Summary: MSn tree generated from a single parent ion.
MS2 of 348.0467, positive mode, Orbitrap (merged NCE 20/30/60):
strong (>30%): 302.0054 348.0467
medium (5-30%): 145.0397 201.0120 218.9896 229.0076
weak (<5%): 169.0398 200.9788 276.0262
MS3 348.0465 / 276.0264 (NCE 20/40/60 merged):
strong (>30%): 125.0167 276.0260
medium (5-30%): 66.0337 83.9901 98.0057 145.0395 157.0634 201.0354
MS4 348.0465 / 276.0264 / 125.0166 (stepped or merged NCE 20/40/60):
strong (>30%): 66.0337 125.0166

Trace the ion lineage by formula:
C15H14N3O3S2+, minus C3H4O2 gives C12H10N3OS2+, minus C7H5NOS gives C5H5N2S+
Q: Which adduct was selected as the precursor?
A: [M+H]+
Q: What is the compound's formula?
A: C15H13N3O3S2
Q: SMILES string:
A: CCOC(=O)c1cnc(SC)nc1Sc1nc2ccccc2o1
